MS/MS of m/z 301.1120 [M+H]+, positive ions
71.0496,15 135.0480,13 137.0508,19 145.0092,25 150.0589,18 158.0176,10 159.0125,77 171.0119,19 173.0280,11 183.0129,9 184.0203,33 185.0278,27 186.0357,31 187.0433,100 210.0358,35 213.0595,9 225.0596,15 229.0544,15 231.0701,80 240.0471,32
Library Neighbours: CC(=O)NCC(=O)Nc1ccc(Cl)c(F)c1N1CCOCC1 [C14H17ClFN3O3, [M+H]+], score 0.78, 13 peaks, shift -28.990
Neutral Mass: 300.1041
Candidate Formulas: C14H18ClFN2O2 (+2.1 ppm), C10H20O10 (-3.1 ppm), C11H16N4O6 (-7.5 ppm), C7H12F4N8O (-7.7 ppm), C10H22FN2O3PS (-8.5 ppm); 41 CHNOPSFCl formulas within 10 ppm
Formula: C14H18ClFN2O2
Fragments: 231.0701 C10H13ClFN2O+; 187.0433 C8H9ClFN2+; 185.0278 C8H7ClFN2+; 171.0119 C7H5ClFN2+; 159.0125 C6H5ClFN2+
Groups: amide, aniline nitrogen, benzene ring, morpholine, aryl fluoride, aryl chloride
Smiles: CCCC(=O)Nc1ccc(Cl)c(F)c1N1CCOCC1
Instrument: Bruker timsTOF Pro 2
Collision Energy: 40 eV
Ccs: 165.3
